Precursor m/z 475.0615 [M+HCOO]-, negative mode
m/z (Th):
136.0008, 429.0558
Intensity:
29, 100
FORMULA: C18H17F3N2O3S2
NEUTRAL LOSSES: CH2O2 (formic acid from the adduct) to 429.0558
SMILES: Cc1sc(-c2cc(C(F)(F)F)on2)cc1S(=O)(=O)NCC(C)c1ccccc1
INSTRUMENT: Orbitrap ID-X
COLLISION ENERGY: NCE 15
